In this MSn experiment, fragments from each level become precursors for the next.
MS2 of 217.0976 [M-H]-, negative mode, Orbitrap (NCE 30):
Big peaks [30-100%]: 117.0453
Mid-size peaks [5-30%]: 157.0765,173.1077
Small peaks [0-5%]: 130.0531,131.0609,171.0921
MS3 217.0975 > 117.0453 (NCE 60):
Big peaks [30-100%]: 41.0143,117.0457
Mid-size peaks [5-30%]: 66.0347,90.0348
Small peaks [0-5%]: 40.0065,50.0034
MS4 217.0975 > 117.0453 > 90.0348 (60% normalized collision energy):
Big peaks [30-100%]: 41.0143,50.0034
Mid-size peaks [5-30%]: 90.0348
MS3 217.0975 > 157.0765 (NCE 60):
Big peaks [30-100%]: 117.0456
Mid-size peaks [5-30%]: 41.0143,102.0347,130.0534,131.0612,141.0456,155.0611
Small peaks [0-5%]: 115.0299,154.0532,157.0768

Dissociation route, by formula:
C12H13N2O2- -(C5H8O2)-> C7H5N2- -(CHN)-> C6H4N-
C12H13N2O2- -(C2H4O2)-> C10H9N2-
{"formula": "C12H14N2O2", "smiles": "CC(C)C(C(=O)O)n1cnc2ccccc21"}
